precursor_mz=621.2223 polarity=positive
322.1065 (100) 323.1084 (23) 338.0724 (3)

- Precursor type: [2M+Na]+
- Neutral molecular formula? C17H17NO4
- Precursor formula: C34H34N2NaO8+
- DBE: 10
- Present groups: ester; amide; methoxy; benzene ring
- Structure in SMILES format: CCOC(=O)c1cccc(NC(=O)c2ccccc2OC)c1
- Which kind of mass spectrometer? Bruker timsTOF Pro 2
- Which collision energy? 40 eV
- Collision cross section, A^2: 224.8
